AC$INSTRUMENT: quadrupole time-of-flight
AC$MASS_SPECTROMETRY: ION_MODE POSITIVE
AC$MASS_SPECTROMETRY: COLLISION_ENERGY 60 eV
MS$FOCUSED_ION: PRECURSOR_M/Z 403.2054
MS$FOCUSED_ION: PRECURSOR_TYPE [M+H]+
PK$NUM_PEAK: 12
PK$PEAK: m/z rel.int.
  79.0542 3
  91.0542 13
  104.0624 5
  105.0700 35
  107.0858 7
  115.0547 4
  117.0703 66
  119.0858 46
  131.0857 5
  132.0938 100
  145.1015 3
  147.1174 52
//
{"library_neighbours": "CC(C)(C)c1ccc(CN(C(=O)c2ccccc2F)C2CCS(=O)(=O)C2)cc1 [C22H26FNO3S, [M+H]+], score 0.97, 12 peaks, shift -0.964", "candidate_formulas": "C22H30N2O3S (+1.0 ppm), C14H27ClN10O2 (-6.4 ppm), C19H26N6O4 (-8.5 ppm), C21H29F3O4 (-9.1 ppm), C17H36ClFN2OS2 (+9.9 ppm); 99 CHNOPSFCl formulas within 10 ppm", "formula": "C22H30N2O3S", "precursor_ion": "C22H31N2O3S+", "smiles": "Cc1ccc(S(C)(=O)=O)cc1NC(=O)CN(C)Cc1ccc(C(C)(C)C)cc1"}
